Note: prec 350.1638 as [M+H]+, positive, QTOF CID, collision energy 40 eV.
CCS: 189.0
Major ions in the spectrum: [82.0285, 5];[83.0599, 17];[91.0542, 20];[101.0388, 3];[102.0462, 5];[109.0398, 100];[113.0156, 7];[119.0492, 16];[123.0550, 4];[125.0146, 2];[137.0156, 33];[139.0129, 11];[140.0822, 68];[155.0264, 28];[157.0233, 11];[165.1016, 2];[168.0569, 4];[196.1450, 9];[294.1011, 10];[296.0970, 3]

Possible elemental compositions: C18H24ClN3O2 (+2.3 ppm), C13H24ClF4N3O (+6.1 ppm), C13H22ClF2N7 (-8.0 ppm); 52 CHNOPSFCl formulas within 10 ppm. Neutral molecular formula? C18H24ClN3O2. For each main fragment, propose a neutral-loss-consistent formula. 140.0822 C6H10N3O+; 137.0156 C8H6Cl+; 109.0398 C5H5N2O+. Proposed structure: Cc1nn(C(C)(C)C)cc1C(=O)N(C)C(CO)c1ccc(Cl)cc1.
